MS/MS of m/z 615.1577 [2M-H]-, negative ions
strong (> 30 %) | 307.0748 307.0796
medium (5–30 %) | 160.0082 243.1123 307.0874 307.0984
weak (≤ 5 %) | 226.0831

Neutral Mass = 308.0831
Formula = C14H16N2O4S
Rdbe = 8
Smiles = CCc1ccc(NC(=O)c2cc(S(N)(=O)=O)c(C)o2)cc1
Name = N-(4-ethylphenyl)-5-methyl-4-sulfamoylfuran-2-carboxamide
Instrument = Bruker timsTOF Pro 2
Collision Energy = 40 eV
Ccs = 246.9
